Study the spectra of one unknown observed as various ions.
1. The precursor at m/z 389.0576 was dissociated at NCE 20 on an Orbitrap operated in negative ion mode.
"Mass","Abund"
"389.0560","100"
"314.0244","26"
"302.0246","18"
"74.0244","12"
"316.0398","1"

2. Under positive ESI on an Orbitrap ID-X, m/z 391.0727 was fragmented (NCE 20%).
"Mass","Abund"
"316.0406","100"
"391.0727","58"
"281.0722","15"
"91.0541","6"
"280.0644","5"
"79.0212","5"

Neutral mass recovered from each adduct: 390.0649 from 389.0576 as [M-H]-, 390.0654 from 391.0727 as [M+H]+.
Which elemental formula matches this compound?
C18H16Cl2N4O2
Identify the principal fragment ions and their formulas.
from the [M+H]+ precursor, 316.0406 C16H12Cl2N3+, 280.0644 C16H11ClN3+
Enter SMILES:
N1(C(=O)CO)CCc2[nH]c3c(Cl)c(Cl)cc(-c4ccc(N)nc4)c3c2C1
